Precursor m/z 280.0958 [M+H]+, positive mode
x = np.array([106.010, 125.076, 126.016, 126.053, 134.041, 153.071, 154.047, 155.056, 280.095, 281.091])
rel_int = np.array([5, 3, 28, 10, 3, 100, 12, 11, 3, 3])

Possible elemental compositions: C12H14ClN5O (-0.6 ppm), C12H13F4NO2 (+1.0 ppm), C11H18ClNO5 (+4.2 ppm); 31 CHNOPSFCl formulas within 10 ppm. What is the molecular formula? C12H13F4NO2. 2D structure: Cc1ccc(F)c(OC(C)C(=O)NCC(F)(F)F)c1. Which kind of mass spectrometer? Bruker timsTOF Pro 2. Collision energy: 20 eV. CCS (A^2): 157.1.
